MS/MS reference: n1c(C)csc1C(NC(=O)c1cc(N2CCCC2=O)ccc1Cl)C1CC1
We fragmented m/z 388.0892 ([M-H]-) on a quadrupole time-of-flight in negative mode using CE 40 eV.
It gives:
mz|Intensity %|annotation
98.0074|100|C4H4NS-
112.0779|4|
120.0454|11|C7H6NO-
193.0423|6|C11H10ClO-
194.0424|4|
200.1069|6|
305.1538|4|
Collision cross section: 198.7
